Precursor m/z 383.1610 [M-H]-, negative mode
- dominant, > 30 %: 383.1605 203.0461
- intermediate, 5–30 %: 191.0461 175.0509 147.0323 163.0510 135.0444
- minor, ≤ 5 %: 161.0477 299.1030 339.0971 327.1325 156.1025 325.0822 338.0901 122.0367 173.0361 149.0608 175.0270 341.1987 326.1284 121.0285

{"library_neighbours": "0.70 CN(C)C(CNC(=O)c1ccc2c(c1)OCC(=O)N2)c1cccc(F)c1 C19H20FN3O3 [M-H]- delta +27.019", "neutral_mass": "384.1685", "formula": "C21H24N2O5", "smiles": "c1cc(OCC)c(OCC)cc1CCNC(=O)c1ccc2c(c1)OCC(=O)N2", "name": "N-[2-(3,4-diethoxyphenyl)ethyl]-3-oxo-3,4-dihydro-2H-1,4-benzoxazine-7-carboxamide", "instrument": "Bruker timsTOF Pro 2", "collision_energy": "stepped 20/40/60 eV", "ccs": "203.0"}
